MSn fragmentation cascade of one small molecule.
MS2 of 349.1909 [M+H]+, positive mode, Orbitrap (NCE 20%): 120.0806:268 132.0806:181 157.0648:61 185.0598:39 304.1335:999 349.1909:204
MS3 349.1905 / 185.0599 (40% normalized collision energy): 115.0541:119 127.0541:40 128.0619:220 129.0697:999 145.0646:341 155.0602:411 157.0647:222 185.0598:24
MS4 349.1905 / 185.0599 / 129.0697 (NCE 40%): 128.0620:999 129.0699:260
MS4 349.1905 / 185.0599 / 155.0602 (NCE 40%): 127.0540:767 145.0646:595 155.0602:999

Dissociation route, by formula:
C22H25N2O2+, minus C10H16N2 gives C12H9O2+, minus C2O2 gives C10H9+
Give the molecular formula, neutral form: C22H24N2O2
Give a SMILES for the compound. CN(C)C(CNC(=O)COc1ccc2ccccc2c1)c1ccccc1
